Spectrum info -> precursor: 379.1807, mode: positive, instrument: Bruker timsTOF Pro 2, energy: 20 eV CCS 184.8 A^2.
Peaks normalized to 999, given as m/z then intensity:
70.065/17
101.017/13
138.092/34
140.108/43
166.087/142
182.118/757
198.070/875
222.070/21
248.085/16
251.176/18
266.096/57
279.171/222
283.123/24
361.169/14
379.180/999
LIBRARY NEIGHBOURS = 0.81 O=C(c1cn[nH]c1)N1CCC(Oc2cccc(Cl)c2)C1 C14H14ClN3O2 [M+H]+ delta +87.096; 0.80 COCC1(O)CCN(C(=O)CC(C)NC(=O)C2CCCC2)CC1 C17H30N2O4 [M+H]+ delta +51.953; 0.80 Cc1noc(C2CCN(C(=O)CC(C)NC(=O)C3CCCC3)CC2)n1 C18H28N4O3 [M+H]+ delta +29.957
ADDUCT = [M+H]+
FORMULA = C18H26N4O3S
PRECURSOR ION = C18H27N4O3S+
NAME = 1-[3-(cyclopentylformamido)butanoyl]-N-(1,3-thiazol-2-yl)pyrrolidine-2-carboxamide
SMILES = C(C(=O)N1CCCC1C(=O)Nc1nccs1)C(C)NC(=O)C1CCCC1
